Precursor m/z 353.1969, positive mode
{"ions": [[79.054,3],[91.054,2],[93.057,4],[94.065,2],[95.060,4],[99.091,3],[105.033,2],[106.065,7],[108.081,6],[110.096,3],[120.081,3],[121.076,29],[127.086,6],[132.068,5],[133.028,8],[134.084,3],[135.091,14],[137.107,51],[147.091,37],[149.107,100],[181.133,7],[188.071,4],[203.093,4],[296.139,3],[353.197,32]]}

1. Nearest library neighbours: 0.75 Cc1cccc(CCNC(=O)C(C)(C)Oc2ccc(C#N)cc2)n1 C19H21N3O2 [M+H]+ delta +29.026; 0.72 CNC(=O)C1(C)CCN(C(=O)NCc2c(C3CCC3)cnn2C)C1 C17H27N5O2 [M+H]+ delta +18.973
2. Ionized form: [M+H]+
3. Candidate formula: C20H24N4O2
4. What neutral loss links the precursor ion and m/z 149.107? C11H12N2O2
5. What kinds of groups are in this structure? amide; benzene ring; pyrazole
6. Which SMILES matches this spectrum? Cn1nc2c(c1CNC(=O)c1cccc(C(=O)NC3CC3)c1)CCCC2
7. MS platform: Orbitrap ID-X
8. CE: merged NCE 20/30/60
